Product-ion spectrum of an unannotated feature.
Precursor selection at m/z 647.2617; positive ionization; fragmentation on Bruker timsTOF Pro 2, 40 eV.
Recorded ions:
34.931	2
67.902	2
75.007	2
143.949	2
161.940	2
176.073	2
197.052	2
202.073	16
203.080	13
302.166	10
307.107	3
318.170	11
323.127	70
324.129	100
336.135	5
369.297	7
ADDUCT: [2M+H]+
FORMULA: C18H17N3O3
SMILES: O=C1COc2cc(NC3CCN(c4ccccc4)C3=O)ccc2N1
